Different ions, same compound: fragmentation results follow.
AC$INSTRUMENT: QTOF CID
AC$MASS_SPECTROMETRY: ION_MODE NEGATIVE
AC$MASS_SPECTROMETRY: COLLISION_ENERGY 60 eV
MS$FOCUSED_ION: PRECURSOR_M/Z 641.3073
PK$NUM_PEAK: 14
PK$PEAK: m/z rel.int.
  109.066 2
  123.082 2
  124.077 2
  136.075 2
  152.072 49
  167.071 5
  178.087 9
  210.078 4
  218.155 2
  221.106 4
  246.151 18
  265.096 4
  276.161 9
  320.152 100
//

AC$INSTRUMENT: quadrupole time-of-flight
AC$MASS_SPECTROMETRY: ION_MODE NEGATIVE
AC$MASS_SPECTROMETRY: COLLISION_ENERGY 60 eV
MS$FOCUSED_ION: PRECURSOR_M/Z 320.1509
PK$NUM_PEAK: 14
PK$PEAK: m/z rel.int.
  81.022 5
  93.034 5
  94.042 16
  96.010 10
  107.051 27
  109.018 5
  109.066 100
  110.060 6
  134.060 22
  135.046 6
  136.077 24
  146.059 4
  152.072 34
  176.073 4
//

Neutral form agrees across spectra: 321.1573 from 641.3073 as [2M-H]-; 321.1582 from 320.1509 as [M-H]-.
Elemental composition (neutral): C17H23NO5. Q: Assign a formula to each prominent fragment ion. from the [M-H]- precursor, 152.072 C8H10NO2-, 136.077 C8H10NO-, 134.060 C8H8NO-, 109.066 C7H9O-, 107.051 C7H7O-. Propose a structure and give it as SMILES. CC(C)c1occc1C(=O)NC1CCOC2(C1)CC(C(=O)O)C2. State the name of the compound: 8-[2-(propan-2-yl)furan-3-amido]-5-oxaspiro[3.5]nonane-2-carboxylic acid.
